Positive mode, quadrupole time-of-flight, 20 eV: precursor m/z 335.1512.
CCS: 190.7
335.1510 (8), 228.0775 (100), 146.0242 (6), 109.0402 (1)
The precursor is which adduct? [M+H]+
Formula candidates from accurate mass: C19H18N4O2 (+2.8 ppm), C10H25Cl2FN6O (-3.5 ppm), C13H26ClF3N2S (-5.4 ppm), C9H24F2N6OS2 (+5.4 ppm); 55 CHNOPSFCl formulas within 10 ppm
Formula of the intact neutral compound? C19H18N4O2
Q: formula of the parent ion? C19H19N4O2+
Which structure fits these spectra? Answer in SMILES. N(C(=O)c1ccccc1NC(=O)c1cncn1C)c1cccc(C)c1
Identify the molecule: 1-methyl-N-{2-[(3-methylphenyl)carbamoyl]phenyl}-1H-imidazole-5-carboxamide
